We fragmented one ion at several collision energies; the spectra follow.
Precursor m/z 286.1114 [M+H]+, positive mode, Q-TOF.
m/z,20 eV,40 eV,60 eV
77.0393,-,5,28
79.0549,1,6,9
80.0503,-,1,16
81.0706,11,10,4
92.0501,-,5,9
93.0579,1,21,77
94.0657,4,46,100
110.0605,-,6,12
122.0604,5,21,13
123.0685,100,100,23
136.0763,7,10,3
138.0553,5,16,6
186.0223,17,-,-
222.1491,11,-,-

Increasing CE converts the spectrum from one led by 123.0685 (C7H9NO+) to one led by 94.0657 (C6H8N+).
Q: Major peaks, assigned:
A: 186.0223 C7H8NO3S+, 123.0685 C7H9NO+, 122.0604 C7H8NO+, 110.0605 C6H8NO+, 94.0657 C6H8N+, 93.0579 C6H7N+, 81.0706 C6H9+, 80.0503 C5H6N+
Q: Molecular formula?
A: C13H19NO4S
Q: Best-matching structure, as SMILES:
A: c1c(NS(=O)(=O)CC2CCCCO2)cccc1OC
